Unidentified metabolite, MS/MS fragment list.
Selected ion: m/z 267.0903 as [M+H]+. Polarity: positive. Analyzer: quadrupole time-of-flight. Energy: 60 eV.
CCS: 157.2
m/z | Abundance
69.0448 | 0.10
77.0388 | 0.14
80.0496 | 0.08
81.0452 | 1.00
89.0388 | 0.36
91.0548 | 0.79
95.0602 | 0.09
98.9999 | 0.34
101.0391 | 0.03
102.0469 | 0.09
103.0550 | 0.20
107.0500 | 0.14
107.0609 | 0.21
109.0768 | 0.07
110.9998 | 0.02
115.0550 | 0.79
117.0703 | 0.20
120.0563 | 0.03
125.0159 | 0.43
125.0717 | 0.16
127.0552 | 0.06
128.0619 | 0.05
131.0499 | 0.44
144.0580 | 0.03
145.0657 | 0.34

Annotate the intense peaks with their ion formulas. 145.0657 C10H9O+; 131.0499 C9H7O+; 125.0159 C7H6Cl+; 115.0550 C9H7+; 98.9999 C5H4Cl+; 91.0548 C7H7+; 89.0388 C7H5+; 81.0452 C4H5N2+
Which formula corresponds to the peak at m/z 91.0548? C7H7+
Mass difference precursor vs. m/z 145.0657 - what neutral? C3H7ClN2O
Diagnostic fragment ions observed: 125.0159 = chlorobenzyl
Candidate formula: C13H15ClN2O2
Substructures: alcohol; benzene ring; pyrazole; aryl chloride
Enter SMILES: Cc1ccc(Cl)c(OCC(O)Cn2cccn2)c1
